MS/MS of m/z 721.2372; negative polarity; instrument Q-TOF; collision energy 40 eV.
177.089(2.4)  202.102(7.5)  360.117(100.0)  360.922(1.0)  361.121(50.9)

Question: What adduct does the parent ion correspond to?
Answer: [2M-H]-
Question: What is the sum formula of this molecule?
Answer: C18H17F2N3O3
Question: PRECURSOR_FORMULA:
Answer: C36H33F4N6O6-
Question: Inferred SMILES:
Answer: Cc1cc(=O)c(C(=O)N2CCN(C(=O)c3ccc(F)cc3F)CC2)c[nH]1
